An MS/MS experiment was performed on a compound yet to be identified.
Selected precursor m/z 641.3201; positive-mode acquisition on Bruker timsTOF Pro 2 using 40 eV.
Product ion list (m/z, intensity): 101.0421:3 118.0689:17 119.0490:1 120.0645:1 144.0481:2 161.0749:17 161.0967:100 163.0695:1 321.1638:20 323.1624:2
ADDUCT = [2M+H]+
FORMULA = C17H24N2O2S
SMILES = CC1(C)CC(NC(=O)NC2CCSCC2)c2ccccc2O1
